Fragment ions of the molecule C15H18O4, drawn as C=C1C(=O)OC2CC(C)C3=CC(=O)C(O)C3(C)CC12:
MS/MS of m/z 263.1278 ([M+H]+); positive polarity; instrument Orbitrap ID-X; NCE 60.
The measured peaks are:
43.0177|1.00
91.0539|0.10
105.0695|0.10
117.0700|0.10
128.0618|0.12
129.0696|0.18
131.0489|0.10
145.0645|0.41
146.0723|0.14
173.0597|0.41
174.0675|0.29
176.0470|0.11
190.0624|0.31
191.0703|0.48
218.0574|0.19
233.0808|0.22
